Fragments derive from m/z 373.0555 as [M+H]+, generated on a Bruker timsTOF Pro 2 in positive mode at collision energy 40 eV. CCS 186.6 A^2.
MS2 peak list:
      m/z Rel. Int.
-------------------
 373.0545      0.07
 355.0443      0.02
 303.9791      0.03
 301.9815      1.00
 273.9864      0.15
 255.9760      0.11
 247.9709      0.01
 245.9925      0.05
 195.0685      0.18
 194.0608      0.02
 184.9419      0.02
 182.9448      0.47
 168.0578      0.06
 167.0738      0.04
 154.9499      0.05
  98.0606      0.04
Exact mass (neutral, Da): 372.0473
Parent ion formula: C18H18BrN2O2+
Fragment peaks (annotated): 301.9815 C14H9BrNO2+, 273.9864 C13H9BrNO+, 255.9760 C13H7BrN+, 245.9925 C12H9BrN+, 195.0685 C13H9NO+, 182.9448 C7H4BrO+, 154.9499 C6H4Br+, 98.0606 C5H8NO+
Composition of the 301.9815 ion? C14H9BrNO2+
Losses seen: C4H9N (pyrrolidine) to 301.9815
Elemental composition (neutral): C18H17BrN2O2
Anyone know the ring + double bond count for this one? 11
Which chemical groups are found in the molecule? amide, benzene ring, pyrrolidine, aryl bromide
Structure, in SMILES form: c1ccc(C(=O)N2CCCC2)cc1NC(=O)c1cccc(Br)c1
Putative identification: 3-bromo-N-[3-(pyrrolidine-1-carbonyl)phenyl]benzamide
